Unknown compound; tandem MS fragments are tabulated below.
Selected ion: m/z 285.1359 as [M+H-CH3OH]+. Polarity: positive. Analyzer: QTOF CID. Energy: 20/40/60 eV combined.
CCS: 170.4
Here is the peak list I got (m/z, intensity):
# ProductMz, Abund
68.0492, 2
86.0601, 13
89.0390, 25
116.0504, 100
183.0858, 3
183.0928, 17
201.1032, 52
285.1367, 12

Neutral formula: C16H20N4O3
Top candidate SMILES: COc1cc(C)ccc1C(=O)NCC1CCOC1c1ncn[nH]1
So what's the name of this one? 2-methoxy-4-methyl-N-{[(2S,3S)-2-(1H-1,2,4-triazol-5-yl)oxolan-3-yl]methyl}benzamide
